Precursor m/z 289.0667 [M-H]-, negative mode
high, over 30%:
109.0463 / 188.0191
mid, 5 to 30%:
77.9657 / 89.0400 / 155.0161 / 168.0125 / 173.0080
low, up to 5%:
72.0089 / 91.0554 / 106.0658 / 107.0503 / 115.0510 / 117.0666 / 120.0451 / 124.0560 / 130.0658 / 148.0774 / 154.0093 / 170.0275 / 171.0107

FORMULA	C11H15FN2O4S
GROUPS	amide; alcohol; sulfonamide; benzene ring; aryl fluoride
NAME	2-(2-fluoro-4-methylbenzenesulfonamido)-N-(2-hydroxyethyl)acetamide
SMILES	Cc1ccc(S(=O)(=O)NCC(=O)NCCO)c(F)c1
INSTRUMENT	Bruker timsTOF Pro 2
COLLISION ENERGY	40 eV
CCS	164.0
